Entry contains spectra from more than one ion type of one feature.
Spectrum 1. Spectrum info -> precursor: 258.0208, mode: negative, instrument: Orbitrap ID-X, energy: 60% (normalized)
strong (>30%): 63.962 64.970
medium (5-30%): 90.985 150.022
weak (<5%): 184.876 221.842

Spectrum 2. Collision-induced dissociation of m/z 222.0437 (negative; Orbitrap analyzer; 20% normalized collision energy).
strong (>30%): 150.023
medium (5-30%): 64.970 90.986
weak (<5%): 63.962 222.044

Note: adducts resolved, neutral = 223.0514 from 258.0208 as [M+Cl]-; 223.0510 from 222.0437 as [M-H]-.
- Molecular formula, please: C7H13NO5S
- Major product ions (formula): from the [M-H]- precursor, 150.023 C4H8NO3S-, 90.986 C2H3O2S-, 64.970 HO2S-, 63.962 O2S-
- Structure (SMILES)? O=C(O)CCS(=O)(=O)N1CCOCC1
